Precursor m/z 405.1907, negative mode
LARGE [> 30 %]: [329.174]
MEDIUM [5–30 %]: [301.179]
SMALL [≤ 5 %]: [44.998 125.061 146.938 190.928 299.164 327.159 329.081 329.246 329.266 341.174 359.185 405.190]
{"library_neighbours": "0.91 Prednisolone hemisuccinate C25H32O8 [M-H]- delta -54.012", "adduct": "[M+HCOO]-", "candidate_formulas": "C21H28O5 (-3.3 ppm), C17H24F4N4 (-3.4 ppm), C12H30FN4O5P (-3.6 ppm); 26 CHNOPSFCl formulas within 5 ppm", "formula": "C21H28O5", "class": "Lipids and lipid-like molecules > Steroids and steroid derivatives > Hydroxysteroids", "np_class": "Terpenoids / Steroids / Pregnane steroids", "name": "cortisone", "smiles": "O=C1CC2(C)C(CCC2(O)C(=O)CO)C2CCC3=CC(=O)CCC3(C)C12", "reported_from": "Homo sapiens", "instrument": "Orbitrap ID-X", "collision_energy": "NCE 20"}
